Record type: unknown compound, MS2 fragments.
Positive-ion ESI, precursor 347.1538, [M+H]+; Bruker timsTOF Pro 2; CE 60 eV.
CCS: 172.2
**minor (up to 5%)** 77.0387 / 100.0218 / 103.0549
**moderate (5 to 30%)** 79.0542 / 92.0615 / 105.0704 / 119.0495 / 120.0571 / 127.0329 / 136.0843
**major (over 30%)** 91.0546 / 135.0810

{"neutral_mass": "346.1463", "precursor_ion": "C17H23N4O2S+", "fragments": "135.0810 C9H11O+; 127.0329 C5H7N2S+; 120.0571 C6H6N3+; 119.0495 C8H7O+; 91.0546 C7H7+", "diagnostic_ions": "91.0546 = benzyl/tropylium; 77.0387 = phenyl", "formula": "C17H22N4O2S", "rdbe": "9", "groups": "methoxy; aniline nitrogen; urea; benzene ring; piperazine; thiazole", "smiles": "COc1ccc(CNC(=O)N2CCN(c3nccs3)CC2)cc1C"}
